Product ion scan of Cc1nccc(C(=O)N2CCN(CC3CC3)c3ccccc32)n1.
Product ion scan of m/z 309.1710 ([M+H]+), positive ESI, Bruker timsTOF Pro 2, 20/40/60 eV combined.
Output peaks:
#m/z,相対強度,帰属
132.068,15.8,C8H8N2+
133.077,68.4,C8H9N2+
134.084,53.9,C8H10N2+
146.084,11.8,C9H10N2+
147.092,100.0,C9H11N2+
159.092,18.6,C10H11N2+
160.099,14.4,C10H12N2+
173.108,11.5,C11H13N2+
187.124,23.2,C12H15N2+
188.131,99.2,C12H16N2+
254.116,8.9,C14H14N4O+
255.124,71.9,C14H15N4O+
267.124,24.7,C15H15N4O+
268.137,12.1,
291.161,9.5,C18H19N4+
309.171,78.1,C18H21N4O+
